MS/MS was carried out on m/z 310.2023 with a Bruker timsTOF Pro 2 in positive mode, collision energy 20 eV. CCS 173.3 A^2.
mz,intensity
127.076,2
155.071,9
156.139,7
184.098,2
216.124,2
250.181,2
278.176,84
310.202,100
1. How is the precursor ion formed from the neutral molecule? [M+H]+
2. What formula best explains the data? C17H27NO4
3. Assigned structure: COC(=O)C1CCC(C(=O)N2CCOC3(CCCCC3)C2)C1
